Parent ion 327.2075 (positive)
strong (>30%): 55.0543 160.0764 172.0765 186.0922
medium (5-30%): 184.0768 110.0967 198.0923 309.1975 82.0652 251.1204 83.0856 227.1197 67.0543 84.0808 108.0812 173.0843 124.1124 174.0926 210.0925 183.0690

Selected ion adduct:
[M+H]+
Calc. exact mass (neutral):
326.1994
Candidate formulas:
C14H32Cl2N4 (-0.5 ppm), C17H27FN2O3 (-1.1 ppm), C20H26N2O2 (+2.4 ppm), C10H24F2N8O2 (+3.7 ppm), C17H30ClF3 (+4.3 ppm); 14 CHNOPSFCl formulas within 5 ppm
Molecular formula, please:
C20H26N2O2
Give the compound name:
Hydroquinine
Identify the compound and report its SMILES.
n1ccc(C(O)C2CC3CCN2CC3CC)c2cc(OC)ccc12
Family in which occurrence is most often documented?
Rubiaceae
Which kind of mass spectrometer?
Orbitrap ID-X
CE:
NCE 60
